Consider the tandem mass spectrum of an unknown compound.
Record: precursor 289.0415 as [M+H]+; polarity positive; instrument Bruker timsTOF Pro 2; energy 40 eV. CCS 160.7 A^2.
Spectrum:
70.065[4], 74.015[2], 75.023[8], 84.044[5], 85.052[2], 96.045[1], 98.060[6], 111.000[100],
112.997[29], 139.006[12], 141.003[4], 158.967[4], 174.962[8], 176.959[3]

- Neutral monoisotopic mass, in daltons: 288.0335
- Ion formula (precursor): C11H14ClN2O3S+
- Which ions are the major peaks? 174.962 C6H4ClO2S+; 158.967 C6H4ClOS+; 111.000 C6H4Cl+; 98.060 C5H8NO+; 84.044 C4H6NO+; 75.023 C6H3+; 70.065 C4H8N+
- m/z 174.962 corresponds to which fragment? C6H4ClO2S+
- Determine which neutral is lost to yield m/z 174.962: C5H10N2O
- Telltale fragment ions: 70.065 = pyrrolinium (proline/pyrrolidine immonium)
- So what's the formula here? C11H13ClN2O3S
- Rings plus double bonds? 6
- What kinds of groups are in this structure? lactam, sulfonamide, benzene ring, aryl chloride
- Give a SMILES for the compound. c1ccc(S(=O)(=O)NCC2CCC(=O)N2)c(Cl)c1
- Compound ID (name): 2-chloro-N-[(5-oxopyrrolidin-2-yl)methyl]benzene-1-sulfonamide
